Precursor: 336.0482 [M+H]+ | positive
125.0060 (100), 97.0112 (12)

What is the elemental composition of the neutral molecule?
C14H13N3O3S2
Write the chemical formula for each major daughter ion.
97.0112 C5H5S+
What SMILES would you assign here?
Cc1cscc1-c1nc(-c2cccc(NS(C)(=O)=O)c2)no1
Instrument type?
Bruker timsTOF Pro 2
Which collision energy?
40 eV
